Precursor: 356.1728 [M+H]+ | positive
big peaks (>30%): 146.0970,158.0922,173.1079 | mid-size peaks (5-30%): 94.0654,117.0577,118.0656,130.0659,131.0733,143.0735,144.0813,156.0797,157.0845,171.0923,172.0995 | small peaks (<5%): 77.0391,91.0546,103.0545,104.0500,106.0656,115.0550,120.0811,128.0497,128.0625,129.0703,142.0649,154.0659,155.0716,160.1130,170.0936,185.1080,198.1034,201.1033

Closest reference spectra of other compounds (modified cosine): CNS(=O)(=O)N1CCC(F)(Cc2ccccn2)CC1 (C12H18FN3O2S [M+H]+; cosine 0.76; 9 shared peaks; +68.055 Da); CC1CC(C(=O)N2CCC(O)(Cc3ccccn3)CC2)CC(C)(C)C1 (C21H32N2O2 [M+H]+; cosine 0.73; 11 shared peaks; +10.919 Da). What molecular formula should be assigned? C18H21N5O3. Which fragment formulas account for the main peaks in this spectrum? 173.1079 C11H13N2+; 146.0970 C10H12N+; 144.0813 C10H10N+; 131.0733 C9H9N+; 130.0659 C9H8N+. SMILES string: Cc1ccc(C2=CCN(C(=O)c3cn(C4COCC4O)nn3)CC2)cn1. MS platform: Bruker timsTOF Pro 2. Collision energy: 60 eV. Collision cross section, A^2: 200.4.
